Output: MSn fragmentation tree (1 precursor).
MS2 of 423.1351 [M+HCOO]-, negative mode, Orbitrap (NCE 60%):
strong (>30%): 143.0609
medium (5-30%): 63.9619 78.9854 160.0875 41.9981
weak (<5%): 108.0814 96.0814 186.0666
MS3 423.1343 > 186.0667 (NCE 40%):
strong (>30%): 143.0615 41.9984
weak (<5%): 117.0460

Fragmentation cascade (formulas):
C18H23N4O6S- -(C8H15NO5S)-> C10H8N3O-
Formula: C17H22N4O4S
Smiles: CC(NC(=O)N1CCOC2(CCS(=O)(=O)C2)C1)c1nc2ccccc2[nH]1
